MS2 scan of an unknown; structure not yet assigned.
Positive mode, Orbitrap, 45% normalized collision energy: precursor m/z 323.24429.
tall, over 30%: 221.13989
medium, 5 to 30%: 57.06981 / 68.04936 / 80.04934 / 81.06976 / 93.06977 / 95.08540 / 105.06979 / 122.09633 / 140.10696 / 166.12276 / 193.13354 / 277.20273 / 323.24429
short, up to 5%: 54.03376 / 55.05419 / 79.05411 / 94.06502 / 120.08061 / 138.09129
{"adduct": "[M+H]+", "formula": "C17H30N4O2", "name": "3-(ethoxymethyl)-4-(2-methylpropyl)-5-[3-(oxolan-3-yl)pyrrolidin-1-yl]-4H-1,2,4-triazole", "smiles": "CCOCc1nnc(N2CCC(C3CCOC3)C2)n1CC(C)C"}
